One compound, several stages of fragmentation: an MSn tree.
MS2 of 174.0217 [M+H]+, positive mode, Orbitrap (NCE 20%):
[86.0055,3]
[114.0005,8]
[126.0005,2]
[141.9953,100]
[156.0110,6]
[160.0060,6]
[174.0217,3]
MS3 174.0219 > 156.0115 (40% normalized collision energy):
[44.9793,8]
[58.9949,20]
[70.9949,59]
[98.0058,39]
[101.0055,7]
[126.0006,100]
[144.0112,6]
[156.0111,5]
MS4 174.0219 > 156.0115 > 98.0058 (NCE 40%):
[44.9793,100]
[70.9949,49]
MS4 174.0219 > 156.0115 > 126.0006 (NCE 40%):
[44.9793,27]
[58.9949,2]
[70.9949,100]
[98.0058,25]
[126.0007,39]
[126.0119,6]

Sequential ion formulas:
C6H8NO3S+ -(H2O)-> C6H6NO2S+ -(C2H2O2)-> C4H4NS+
C6H8NO3S+ -(H2O)-> C6H6NO2S+ -(CH2O)-> C5H4NOS+
Formula	C6H7NO3S
Name	4-(methoxymethyl)-1,3-thiazole-5-carboxylic acid
Smiles	COCc1ncsc1C(=O)O
